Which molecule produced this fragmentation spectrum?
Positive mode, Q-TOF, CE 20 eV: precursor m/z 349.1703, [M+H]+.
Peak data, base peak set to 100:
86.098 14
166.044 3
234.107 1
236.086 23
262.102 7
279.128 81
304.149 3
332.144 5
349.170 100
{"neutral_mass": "348.1620", "neutral_losses": "H3N (ammonia) to 332.144", "formula": "C17H24N4O2S", "rdbe": "8", "groups": "amide, primary amine, benzene ring, thiazole", "smiles": "c1c(NC(=O)C(C)(N)CCC)ccc2nc(NC(=O)CCC)sc12", "name": "2-amino-N-(2-butanamido-1,3-benzothiazol-6-yl)-2-methylpentanamide"}
